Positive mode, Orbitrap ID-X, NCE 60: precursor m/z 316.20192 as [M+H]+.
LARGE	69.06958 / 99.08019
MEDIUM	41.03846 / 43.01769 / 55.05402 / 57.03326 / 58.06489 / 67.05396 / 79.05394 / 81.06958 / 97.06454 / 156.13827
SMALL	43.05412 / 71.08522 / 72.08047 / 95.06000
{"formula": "C18H25N3O2", "smiles": "C1CC(CN(C)C(C)c2nnc(-c3cccc(C)c3)o2)CCO1"}
